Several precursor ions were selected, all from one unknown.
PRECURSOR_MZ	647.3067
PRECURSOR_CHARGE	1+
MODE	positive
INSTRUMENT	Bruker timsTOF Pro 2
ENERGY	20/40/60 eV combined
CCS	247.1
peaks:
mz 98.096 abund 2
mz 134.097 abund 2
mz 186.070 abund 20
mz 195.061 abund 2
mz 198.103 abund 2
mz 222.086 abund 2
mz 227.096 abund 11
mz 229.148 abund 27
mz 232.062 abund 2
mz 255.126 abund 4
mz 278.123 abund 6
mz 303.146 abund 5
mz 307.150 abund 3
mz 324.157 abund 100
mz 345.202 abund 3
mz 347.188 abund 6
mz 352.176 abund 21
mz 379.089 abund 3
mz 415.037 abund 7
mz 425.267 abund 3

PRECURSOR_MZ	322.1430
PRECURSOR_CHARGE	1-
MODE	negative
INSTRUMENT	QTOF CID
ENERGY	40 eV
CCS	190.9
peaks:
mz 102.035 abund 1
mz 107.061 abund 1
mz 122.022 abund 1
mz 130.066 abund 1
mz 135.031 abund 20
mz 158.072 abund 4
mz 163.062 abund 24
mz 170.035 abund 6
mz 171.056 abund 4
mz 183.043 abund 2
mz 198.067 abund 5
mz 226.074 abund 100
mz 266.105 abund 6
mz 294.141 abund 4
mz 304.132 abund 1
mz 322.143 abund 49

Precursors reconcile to 323.1497 from 647.3067 as [2M+H]+; 323.1503 from 322.1430 as [M-H]-.
Question: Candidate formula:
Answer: C16H17N7O
Question: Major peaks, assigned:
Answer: from the [2M+H]+ precursor, 324.157 C16H18N7O+
Question: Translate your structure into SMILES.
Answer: Cn1cnc(-c2ccc(C(=O)Nc3nnc4n3CCCC4)cc2)n1
